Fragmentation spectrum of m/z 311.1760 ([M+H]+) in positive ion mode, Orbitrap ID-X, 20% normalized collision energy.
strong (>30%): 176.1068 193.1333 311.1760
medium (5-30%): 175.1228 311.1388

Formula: C19H22N2O2. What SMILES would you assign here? O=C(Cc1ccccc1)NCCCNC(=O)Cc1ccccc1.
